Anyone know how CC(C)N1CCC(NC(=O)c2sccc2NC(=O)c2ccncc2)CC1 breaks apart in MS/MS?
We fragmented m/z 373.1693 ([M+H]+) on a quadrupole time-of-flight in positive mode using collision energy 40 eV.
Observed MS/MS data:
231.0230 (1.00)
169.1340 (0.05)
126.1285 (0.29)
106.0297 (0.10)
84.0820 (0.07)
